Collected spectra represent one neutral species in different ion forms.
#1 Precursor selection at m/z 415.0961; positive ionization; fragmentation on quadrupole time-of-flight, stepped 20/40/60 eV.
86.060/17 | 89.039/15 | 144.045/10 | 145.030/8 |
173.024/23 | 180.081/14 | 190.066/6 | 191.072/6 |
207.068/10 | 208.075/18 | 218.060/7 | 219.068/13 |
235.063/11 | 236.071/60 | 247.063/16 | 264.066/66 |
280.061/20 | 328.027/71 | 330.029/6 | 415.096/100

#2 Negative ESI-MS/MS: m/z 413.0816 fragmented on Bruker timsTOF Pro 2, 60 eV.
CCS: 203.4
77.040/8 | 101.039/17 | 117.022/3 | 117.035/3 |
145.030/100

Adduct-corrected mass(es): 414.0888 from 415.0961 as [M+H]+; 414.0889 from 413.0816 as [M-H]-.
Give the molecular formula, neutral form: C20H18N2O6S
Major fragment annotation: from the [M-H]- precursor, 145.030 C9H5O2-, 117.022 C7H3NO-, 101.039 C8H5-, 77.040 C6H5-
Structure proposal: O=C(Nc1ccc(S(=O)(=O)N2CCOCC2)cc1)c1cc(=O)c2ccccc2o1
Name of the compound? N-[4-(morpholine-4-sulfonyl)phenyl]-4-oxo-4H-chromene-2-carboxamide
